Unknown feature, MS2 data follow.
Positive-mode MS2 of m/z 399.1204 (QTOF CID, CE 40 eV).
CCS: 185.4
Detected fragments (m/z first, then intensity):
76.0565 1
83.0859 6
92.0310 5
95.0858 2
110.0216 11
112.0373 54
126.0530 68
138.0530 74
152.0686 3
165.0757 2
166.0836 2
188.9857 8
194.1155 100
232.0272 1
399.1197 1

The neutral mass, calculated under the [M+H]+ assumption, is 399.1204 - 1.0073 = 398.1131 Da.
Of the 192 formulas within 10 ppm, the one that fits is C15H21F3N2O5S (+2.0 ppm, RDBE 5).
Going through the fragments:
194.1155 C9H15F3N+, loss of C6H7NO5S
188.9857 C6H5O5S+, loss of C9H17F3N2
138.0530 C5H7F3N+, loss of C10H15NO5S
126.0530 C4H7F3N+, loss of C11H15NO5S
112.0373 C3H5F3N+, loss of C12H17NO5S
110.0216 C3H3F3N+, loss of C12H19NO5S
83.0859 C6H11+, loss of C9H11F3N2O5S
Portions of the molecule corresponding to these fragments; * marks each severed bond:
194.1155 *C(C)C1CCN(CC(F)(F)F)CC1
188.9857 *S(=O)(=O)c1cc(C(=O)OC)co1
Final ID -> S(=O)(=O)(NC(C)C1CCN(CC(F)(F)F)CC1)c1cc(C(=O)OC)co1 | C15H21F3N2O5S
